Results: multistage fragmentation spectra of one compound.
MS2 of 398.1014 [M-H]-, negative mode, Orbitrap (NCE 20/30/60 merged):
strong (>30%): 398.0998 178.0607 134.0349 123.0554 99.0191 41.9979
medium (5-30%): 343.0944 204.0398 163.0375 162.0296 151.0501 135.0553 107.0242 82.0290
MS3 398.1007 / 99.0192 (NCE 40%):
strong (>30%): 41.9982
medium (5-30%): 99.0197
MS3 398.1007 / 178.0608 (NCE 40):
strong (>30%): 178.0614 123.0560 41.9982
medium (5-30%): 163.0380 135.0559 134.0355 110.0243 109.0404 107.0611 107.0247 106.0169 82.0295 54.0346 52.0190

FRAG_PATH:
C19H17ClN5O3-, minus C11H9ClN2O gives C8H8N3O2-
Formula	C19H18ClN5O3
Smiles	Cc1nn(CC(=O)NCCc2c[nH]c3ccc(Cl)cc23)c(=O)c2noc(C)c12
Name	N-[2-(5-CHLORO-1H-INDOL-3-YL)ETHYL]-2-{3,4-DIMETHYL-7-OXO-6H,7H-[1,2]OXAZOLO[3,4-D]PYRIDAZIN-6-YL}ACETAMIDE
